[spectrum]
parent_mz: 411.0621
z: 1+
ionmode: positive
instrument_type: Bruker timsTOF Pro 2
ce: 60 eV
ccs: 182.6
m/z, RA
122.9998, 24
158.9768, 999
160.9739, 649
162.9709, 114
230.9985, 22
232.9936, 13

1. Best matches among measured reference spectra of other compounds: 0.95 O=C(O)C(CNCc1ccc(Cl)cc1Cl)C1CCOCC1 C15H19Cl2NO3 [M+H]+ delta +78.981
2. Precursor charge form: [M+H]+
3. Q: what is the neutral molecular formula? C17H16Cl2N4O4
4. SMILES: Cn1c(=O)c2c(ncn2CCOC(=O)Cc2c(Cl)cccc2Cl)n(C)c1=O
